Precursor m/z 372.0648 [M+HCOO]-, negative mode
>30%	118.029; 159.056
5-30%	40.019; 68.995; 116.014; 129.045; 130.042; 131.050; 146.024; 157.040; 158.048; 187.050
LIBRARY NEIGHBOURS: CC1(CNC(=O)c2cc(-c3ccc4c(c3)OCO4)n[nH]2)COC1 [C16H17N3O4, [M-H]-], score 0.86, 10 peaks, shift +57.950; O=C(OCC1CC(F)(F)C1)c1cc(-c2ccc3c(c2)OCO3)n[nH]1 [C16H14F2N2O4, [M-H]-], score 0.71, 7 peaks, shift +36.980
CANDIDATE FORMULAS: C10H16Cl2FN5O2 (+0.3 ppm), C9H7F6N7 (-0.4 ppm), C16H13N3O3S (-3.6 ppm); 36 CHNOPSFCl formulas within 5 ppm
FORMULA: C16H13N3O3S
PRECURSOR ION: C17H14N3O5S-
SMILES: O=C(NCc1ccsc1)c1cc(-c2ccc3c(c2)OCO3)n[nH]1
INSTRUMENT: Orbitrap ID-X
COLLISION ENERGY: NCE 60
